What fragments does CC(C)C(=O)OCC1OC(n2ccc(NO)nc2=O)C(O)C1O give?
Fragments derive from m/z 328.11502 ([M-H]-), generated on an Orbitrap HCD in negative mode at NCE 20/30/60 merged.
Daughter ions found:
328.11356 [90], 240.06112 [11], 168.04072 [100], 126.03034 [70], 125.03510 [13], 108.03236 [17], 67.02965 [12], 41.99805 [21]
